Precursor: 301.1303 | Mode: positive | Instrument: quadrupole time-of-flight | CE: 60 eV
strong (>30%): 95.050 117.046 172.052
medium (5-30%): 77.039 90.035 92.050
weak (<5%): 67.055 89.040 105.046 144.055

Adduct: [M+H]+
Formula: C15H16N4O3
Groups: carboxylic acid; amide; benzene ring
Smiles: c1nc(C(=O)NC2CCCC2C(=O)O)nn1-c1ccccc1
